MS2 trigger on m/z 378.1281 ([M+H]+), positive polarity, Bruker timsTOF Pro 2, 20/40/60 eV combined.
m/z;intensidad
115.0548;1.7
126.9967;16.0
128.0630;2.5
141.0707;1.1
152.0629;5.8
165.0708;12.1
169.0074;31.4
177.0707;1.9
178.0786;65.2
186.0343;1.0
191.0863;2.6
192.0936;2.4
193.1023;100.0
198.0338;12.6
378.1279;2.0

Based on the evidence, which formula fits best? C21H19N3O2S. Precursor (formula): C21H20N3O2S+. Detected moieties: amide; benzene ring; thiazole. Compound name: N-{4-[4-(naphthalen-1-yl)-1,2,3,6-tetrahydropyridine-1-carbonyl]-1,3-thiazol-2-yl}acetamide. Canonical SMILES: CC(=O)Nc1nc(C(=O)N2CC=C(c3cccc4ccccc34)CC2)cs1.
